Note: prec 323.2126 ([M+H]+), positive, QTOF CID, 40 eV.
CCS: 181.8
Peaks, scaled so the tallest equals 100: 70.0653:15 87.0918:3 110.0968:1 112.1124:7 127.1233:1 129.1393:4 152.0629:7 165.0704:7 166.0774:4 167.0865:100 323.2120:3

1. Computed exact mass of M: 322.2045
2. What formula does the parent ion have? C21H27N2O+
3. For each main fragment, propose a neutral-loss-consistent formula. 167.0865 C13H11+, 165.0704 C13H9+, 70.0653 C4H8N+
4. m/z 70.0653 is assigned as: C4H8N+
5. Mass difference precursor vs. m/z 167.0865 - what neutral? C8H16N2O
6. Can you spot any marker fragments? 70.0653 = pyrrolinium (proline/pyrrolidine immonium)
7. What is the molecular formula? C21H26N2O
8. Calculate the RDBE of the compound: 10
9. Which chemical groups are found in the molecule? amide; tertiary amine; benzene ring; pyrrolidine
10. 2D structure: c1ccccc1C(C(=O)NC1CCN(C(C)C)C1)c1ccccc1
11. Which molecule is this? 2,2-diphenyl-N-[1-(propan-2-yl)pyrrolidin-3-yl]acetamide
